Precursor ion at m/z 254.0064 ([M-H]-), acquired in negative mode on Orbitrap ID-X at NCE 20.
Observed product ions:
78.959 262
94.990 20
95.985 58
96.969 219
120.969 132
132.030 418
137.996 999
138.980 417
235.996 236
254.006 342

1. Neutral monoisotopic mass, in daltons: 255.0144
2. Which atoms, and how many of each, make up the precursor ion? C6H9NO8P-
3. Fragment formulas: 235.996 C6H7NO7P-, 137.996 C2H5NO4P-, 132.030 C4H6NO4-, 96.969 H2O4P-, 78.959 O3P-
4. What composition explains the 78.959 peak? O3P-
5. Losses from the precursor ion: H2O (water) to 235.996
6. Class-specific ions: 96.969 = dihydrogen phosphate, 78.959 = metaphosphate
7. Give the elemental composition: C6H10NO8P
8. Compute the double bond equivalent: 3
9. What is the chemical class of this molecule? Amino acids, peptides, and analogues
10. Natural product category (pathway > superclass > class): Amino acids and Peptides / Small peptides / Dipeptides
11. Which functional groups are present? carboxylic acid, amide
12. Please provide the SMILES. C(=O)(O)C(CC(=O)O)NC(=O)CP(=O)(O)O
13. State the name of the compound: Sparfosic acid
